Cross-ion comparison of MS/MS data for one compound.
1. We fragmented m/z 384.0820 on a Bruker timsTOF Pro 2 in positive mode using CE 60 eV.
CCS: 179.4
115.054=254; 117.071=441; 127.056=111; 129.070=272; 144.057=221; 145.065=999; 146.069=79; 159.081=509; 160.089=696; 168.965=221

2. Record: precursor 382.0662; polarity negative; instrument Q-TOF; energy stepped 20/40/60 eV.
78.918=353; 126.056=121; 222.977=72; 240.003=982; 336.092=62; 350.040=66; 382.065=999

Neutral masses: 383.0747 from 384.0820 as [M+H]+; 383.0735 from 382.0662 as [M-H]-.
Q: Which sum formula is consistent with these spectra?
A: C17H22BrNO4
Q: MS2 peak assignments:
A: from the [M-H]- precursor, 350.040 C16H17BrNO3-, 240.003 C10H11BrNO-, 222.977 C10H8BrO-, 126.056 C6H8NO2-, 78.918 Br-
Q: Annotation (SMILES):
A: COc1ccc(Br)cc1C1CCCN1C(=O)CC(C)CC(=O)O
